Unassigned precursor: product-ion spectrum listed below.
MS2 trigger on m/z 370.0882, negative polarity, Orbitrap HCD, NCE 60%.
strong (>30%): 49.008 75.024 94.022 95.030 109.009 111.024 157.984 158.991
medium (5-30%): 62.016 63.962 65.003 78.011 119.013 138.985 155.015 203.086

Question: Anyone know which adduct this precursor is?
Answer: [M-H]-
Question: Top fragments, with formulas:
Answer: 138.985 C6H3O2S-, 109.009 C6H2FO-, 95.030 C6H4F-, 94.022 C6H3F-, 75.024 C6H3-
Question: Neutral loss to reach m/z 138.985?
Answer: C9H14FN3O3
Question: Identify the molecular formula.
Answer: C15H18FN3O5S
Question: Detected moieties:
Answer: carboxylic acid; methoxy; aniline nitrogen; sulfonamide; benzene ring; pyrazole; aryl fluoride
Question: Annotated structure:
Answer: COCCn1nc(C)c(NS(=O)(=O)c2ccc(C(=O)O)c(F)c2)c1C
